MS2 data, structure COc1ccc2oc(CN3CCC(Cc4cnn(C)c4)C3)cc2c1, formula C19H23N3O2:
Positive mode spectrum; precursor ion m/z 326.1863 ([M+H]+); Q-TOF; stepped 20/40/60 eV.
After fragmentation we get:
Large (above 30% of base peak):
161.0603
Medium (5-30%):
118.0417,146.0365
Small (below 5%):
326.1872
